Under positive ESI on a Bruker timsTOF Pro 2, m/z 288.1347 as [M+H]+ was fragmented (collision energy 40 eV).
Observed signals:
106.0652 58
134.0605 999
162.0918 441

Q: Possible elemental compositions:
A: C15H17N3O3 (+1.5 ppm), C15H17F4N (-8.0 ppm), C9H22ClN3O5 (+9.1 ppm); 28 CHNOPSFCl formulas within 10 ppm
Q: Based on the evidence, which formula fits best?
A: C15H17N3O3
Q: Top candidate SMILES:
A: Cc1cc(C(=O)NC2CCCOC2c2ccncc2)no1
